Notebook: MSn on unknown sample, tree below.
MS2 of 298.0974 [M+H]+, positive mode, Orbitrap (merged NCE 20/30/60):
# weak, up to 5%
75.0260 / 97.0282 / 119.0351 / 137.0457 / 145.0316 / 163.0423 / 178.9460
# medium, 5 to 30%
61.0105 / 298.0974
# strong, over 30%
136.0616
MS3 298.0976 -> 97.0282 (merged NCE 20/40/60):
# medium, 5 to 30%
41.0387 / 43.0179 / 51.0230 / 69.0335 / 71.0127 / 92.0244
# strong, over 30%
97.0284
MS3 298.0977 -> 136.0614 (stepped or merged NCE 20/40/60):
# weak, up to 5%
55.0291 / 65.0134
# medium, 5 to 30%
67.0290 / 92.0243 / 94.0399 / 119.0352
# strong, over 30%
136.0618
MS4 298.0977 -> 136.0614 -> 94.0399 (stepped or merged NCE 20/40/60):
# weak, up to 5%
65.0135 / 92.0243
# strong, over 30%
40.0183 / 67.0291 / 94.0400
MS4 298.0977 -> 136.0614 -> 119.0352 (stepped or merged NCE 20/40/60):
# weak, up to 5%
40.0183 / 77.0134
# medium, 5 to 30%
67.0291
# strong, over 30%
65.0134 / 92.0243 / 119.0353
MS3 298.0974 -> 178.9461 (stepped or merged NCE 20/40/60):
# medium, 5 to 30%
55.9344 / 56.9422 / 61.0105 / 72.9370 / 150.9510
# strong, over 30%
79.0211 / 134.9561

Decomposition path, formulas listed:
C11H16N5O3S+ -(C6H11N5OS)-> C5H5O2+
C11H16N5O3S+ -(C6H10O3S)-> C5H6N5+ -(CH2N2)-> C4H4N3+
C11H16N5O3S+ -(C6H10O3S)-> C5H6N5+ -(H3N)-> C5H3N4+
- Identify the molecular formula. C11H15N5O3S
- What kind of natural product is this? Carbohydrates; Nucleosides
- What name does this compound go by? 2-(6-aminopurin-9-yl)-5-(methylsulfanylmethyl)oxolane-3,4-diol
- Structure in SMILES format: CSCC1OC(n2cnc3c(N)ncnc32)C(O)C1O
- Occurs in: Homo sapiens, Ephedra distachya, Arabidopsis thaliana
